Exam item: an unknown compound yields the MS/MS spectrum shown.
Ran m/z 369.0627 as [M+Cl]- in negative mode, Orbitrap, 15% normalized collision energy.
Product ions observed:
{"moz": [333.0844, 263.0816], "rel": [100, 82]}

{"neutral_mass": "334.0929", "precursor_ion": "C17H13ClF3N2O2-", "fragments": "333.0844 C17H12F3N2O2-, 263.0816 C16H11N2O2-", "neutral_losses": "ClH (hydrogen chloride) to 333.0844", "formula": "C17H13F3N2O2", "rdbe": "11", "groups": "amide, alcohol, nitrile, benzene ring, trifluoromethyl", "smiles": "N#Cc1cccc(C(=O)NCC(O)(c2ccccc2)C(F)(F)F)c1"}
